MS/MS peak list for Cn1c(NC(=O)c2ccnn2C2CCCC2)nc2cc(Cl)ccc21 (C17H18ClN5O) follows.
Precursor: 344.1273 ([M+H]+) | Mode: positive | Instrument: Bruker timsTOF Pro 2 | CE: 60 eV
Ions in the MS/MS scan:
95.024 (Intensität 100); 147.079 (Intensität 8);
167.025 (Intensität 8); 173.058 (Intensität 6);
182.048 (Intensität 18); 193.004 (Intensität 4);
208.028 (Intensität 10)
CCS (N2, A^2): 186.6
